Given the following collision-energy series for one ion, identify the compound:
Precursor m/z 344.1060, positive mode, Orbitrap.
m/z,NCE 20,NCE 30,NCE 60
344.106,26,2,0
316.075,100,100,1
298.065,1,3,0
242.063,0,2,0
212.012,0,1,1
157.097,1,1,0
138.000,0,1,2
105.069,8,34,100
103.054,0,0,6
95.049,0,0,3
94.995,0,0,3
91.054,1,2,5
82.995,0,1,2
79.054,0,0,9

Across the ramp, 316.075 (C15H14N3O3S+) is the base peak at the low end and 105.069 (C8H9+) at the high end.
adduct	[M+H]+
formula	C17H17N3O3S
smiles	CCOC(=O)c1sc(C)c2c(=O)n(CCc3ccccc3)nnc12
